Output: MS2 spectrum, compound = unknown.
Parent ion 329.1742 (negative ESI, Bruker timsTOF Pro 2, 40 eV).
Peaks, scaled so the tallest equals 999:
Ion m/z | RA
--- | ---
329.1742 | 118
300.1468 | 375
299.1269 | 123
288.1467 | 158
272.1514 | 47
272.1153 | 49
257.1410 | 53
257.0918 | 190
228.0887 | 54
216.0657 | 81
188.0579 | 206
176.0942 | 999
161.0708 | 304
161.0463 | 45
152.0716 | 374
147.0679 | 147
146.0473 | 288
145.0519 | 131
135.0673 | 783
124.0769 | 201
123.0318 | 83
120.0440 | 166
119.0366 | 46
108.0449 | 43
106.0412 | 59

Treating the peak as [M-H]- leaves a neutral of 329.1742 + 1.0073 = 330.1815 Da.
Formula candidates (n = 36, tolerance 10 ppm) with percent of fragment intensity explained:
C14H27N4O3P -1.8 ppm, 90%
C16H22N6O2 +3.2 ppm, 100%
C11H23ClN10 +5.8 ppm, 87%
Best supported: C16H22N6O2, mass error +3.2 ppm, RDBE 9.
Subformula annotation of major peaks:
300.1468 C15H18N5O2-, loss of CH3N
188.0579 C8H6N5O-, loss of C8H15NO
176.0942 C8H10N5-, loss of C8H11NO2
152.0716 C8H10NO2-, loss of C8H11N5
124.0769 C7H10NO-, loss of C9H11N5O
The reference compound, O=C(Nc1cn(C)nc1-c1cnn(C)c1)C1CC(=O)NC(CC)C1, has the formula C16H22N6O2.
Configuration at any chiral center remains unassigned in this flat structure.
